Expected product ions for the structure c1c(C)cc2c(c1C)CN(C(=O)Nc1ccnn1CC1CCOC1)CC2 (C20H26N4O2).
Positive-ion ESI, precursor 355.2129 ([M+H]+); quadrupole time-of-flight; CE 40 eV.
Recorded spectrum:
m/e = 110.036 122.036 133.102 145.101 162.129 170.098 173.084 188.108 194.093
Intensity = 42 35 29 61 65 122 43 170 1000
annotation = [C4H4N3O+] [C5H4N3O+] [C10H13+] [C11H13+] [C11H16N+] [C12H12N+] [C9H9N4+] [C12H14NO+] [C9H12N3O2+]
